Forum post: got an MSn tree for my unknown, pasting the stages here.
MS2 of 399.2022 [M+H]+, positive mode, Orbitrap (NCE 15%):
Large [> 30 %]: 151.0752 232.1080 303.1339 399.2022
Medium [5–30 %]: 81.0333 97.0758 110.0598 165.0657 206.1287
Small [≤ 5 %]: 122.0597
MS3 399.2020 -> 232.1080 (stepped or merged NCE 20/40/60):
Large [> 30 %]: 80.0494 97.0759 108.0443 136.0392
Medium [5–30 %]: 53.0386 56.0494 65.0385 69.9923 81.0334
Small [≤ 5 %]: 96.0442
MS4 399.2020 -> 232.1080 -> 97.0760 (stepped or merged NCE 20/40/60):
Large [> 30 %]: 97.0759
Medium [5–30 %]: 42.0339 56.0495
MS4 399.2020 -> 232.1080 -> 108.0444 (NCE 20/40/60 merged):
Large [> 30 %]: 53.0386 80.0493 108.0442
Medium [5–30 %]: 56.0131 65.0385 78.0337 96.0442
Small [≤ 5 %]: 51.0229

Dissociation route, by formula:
C21H27N4O4+ -(C9H13NO2)-> C12H14N3O2+ -(C7H5NO2)-> C5H9N2+
C21H27N4O4+ -(C9H13NO2)-> C12H14N3O2+ -(C6H8N2O)-> C6H6NO+
Formula: C21H26N4O4
Smiles: COc1ccc(CNC(=O)NCC(c2ccco2)n2nc(C)cc2C)cc1OC
